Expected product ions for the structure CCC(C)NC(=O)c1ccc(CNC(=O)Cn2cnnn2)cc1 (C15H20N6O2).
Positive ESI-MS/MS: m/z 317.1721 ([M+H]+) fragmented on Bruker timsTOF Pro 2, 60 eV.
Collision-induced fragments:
- +++ above 30% of base peak: 91.0548 [C7H7+], 106.0655 [C7H8N+]
- ++ 5-30%: 77.0385 [C6H5+], 79.0543 [C6H7+], 89.0389 [C7H5+], 90.0466 [C7H6+], 104.0501 [C7H6N+], 118.0416
CCS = 170.0
